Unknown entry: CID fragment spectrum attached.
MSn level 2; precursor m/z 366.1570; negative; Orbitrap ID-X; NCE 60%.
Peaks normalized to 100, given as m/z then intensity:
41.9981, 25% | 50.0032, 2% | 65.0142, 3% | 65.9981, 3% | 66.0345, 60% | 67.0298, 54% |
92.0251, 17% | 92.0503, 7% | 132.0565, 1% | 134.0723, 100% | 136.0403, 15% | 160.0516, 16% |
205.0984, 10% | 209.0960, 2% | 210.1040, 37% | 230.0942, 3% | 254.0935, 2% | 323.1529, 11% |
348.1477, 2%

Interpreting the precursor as [M-H]- gives M = 366.1570 + 1.0073, i.e. 367.1643 Da.
Neutral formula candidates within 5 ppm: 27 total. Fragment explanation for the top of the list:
C19H21N5O3 -0.4 ppm, 100%
C14H22ClN9O +1.9 ppm, 96%
C13H22N9O2P +2.4 ppm, 96%
C16H22FN5O4 -3.6 ppm, 99%
C17H26N3O4P -4.9 ppm, 99%
Candidate C19H21N5O3 preferred (-0.4 ppm, RDBE 12); candidates such as C16H22FN5O4 achieve the same coverage only with more heteroatom kinds.
Product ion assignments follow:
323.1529 C18H19N4O2-, loss of isocyanic acid (CHNO)
210.1040 C13H12N3-, loss of C6H8N2O3
205.0984 C11H13N2O2-, loss of C8H7N3O
160.0516 C8H6N3O-, loss of C11H14N2O2
134.0723 C7H8N3-, loss of C12H12N2O3
92.0503 C6H6N-, loss of C13H14N4O3
92.0251 C4H2N3-, loss of C15H18N2O3
66.0345 C4H4N-, loss of C15H16N4O3
41.9981 CNO-, loss of C18H20N4O2; cyanate
Suggested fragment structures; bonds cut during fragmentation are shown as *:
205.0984 *Nc1cccc(C(=O)N2CCOCC2)c1
160.0516 *C(=O)c1cnc(C2CC2)nc1N
134.0723 *c1cnc(C2CC2)nc1N
92.0503 *Nc1cccc(*)c1
The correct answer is 4-amino-2-cyclopropyl-N-[3-(morpholine-4-carbonyl)phenyl]pyrimidine-5-carboxamide, C19H21N5O3, SMILES Nc1nc(C2CC2)ncc1C(=O)Nc1cccc(C(=O)N2CCOCC2)c1.
